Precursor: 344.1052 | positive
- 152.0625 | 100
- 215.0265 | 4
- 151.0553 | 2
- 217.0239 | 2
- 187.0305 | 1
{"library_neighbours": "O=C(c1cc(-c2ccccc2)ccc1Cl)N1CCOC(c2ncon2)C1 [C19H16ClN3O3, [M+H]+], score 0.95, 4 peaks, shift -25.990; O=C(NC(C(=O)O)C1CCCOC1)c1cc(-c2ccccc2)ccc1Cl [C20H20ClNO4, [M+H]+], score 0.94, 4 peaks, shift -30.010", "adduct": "[M+H]+", "candidate_formulas": "C19H18ClNO3 (+1.2 ppm), C12H23ClFN3OS2 (+7.0 ppm), C16H17F3NO2P (+8.8 ppm); 80 CHNOPSFCl formulas within 10 ppm", "formula": "C19H18ClNO3", "rdbe": "11", "smiles": "O=C(O)C1CCN(C(=O)c2cc(-c3ccccc3)ccc2Cl)CC1", "instrument": "Bruker timsTOF Pro 2", "collision_energy": "60 eV", "ccs": "182.2"}
